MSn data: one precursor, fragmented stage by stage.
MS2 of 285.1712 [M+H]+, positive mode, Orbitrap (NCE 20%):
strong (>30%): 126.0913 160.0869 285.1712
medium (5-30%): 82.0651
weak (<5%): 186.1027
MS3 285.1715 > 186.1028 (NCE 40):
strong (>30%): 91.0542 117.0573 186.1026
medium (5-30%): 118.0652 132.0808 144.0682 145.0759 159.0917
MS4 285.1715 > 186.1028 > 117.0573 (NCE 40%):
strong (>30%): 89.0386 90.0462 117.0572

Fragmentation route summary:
C16H21N4O+ -(C5H9NO)-> C11H12N3+ -(C3H5N2)-> C8H7N+
1. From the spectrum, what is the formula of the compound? C16H20N4O
2. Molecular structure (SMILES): O=C(CCC1CCNC1)Nc1ccc(-n2cccn2)cc1
